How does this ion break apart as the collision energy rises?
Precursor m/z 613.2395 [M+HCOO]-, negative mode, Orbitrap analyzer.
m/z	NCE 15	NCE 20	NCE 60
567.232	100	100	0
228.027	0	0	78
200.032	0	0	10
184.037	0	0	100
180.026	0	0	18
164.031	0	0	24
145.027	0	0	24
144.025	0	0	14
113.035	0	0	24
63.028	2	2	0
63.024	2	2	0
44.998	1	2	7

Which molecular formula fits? C29H31F3N6O3. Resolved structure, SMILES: c1ccnc(-c2ccc(C3(O)CCC(NC4CCN(C(=O)CNC(=O)c5cccc(C(F)(F)F)c5)C4)CC3)nc2)n1.
